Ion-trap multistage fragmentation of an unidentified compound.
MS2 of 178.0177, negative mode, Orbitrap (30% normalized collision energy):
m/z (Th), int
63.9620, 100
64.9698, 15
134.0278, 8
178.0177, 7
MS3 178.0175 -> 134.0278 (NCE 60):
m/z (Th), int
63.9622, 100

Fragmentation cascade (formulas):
C5H8NO4S- -(CO2)-> C4H8NO2S-
1. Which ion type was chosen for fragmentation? [M-H]-
2. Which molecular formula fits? C5H9NO4S
3. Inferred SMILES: N1(CC(=O)O)CCCS1(=O)=O
